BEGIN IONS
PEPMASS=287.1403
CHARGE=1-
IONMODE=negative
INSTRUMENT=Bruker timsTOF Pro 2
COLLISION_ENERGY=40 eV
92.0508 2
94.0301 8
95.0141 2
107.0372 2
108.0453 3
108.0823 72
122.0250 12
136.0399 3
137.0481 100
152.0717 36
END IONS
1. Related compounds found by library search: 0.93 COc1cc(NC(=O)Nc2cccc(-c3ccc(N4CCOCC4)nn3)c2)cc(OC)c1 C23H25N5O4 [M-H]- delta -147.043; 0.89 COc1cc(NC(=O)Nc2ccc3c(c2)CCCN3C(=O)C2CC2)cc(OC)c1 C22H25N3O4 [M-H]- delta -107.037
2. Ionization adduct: [M-H]-
3. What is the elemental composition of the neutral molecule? C16H20N2O3
4. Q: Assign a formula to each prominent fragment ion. 152.0717 C8H10NO2-, 137.0481 C7H7NO2-, 136.0399 C7H6NO2-, 108.0823 C7H10N-, 94.0301 C5H4NO-
5. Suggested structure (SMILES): COc1cc(NC(=O)c2cc[nH]c2C(C)C)cc(OC)c1
6. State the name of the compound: N-(3,5-dimethoxyphenyl)-2-(propan-2-yl)-1H-pyrrole-3-carboxamide
